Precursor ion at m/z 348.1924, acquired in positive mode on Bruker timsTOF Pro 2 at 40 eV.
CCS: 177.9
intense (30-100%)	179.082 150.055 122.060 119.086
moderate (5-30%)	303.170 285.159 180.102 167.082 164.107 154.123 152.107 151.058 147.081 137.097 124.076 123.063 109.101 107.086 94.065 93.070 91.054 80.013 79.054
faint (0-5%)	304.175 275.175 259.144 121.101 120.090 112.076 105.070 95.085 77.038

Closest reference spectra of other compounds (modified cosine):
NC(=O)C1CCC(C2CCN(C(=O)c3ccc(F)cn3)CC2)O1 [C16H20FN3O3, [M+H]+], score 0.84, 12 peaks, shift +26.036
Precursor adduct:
[M+H]+
Formula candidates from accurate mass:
C18H25N3O4 (+1.8 ppm), C19H21N7 (-2.1 ppm), C16H27F2N3OS (+2.4 ppm), C12H27F2N3O6 (-4.8 ppm); 34 CHNOPSFCl formulas within 10 ppm
Molecular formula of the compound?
C18H25N3O4
Detected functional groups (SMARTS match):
amide; piperidine
Structure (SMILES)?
NC(=O)C1CCC(C2CCN(C(=O)c3onc4c3CCCC4)CC2)O1
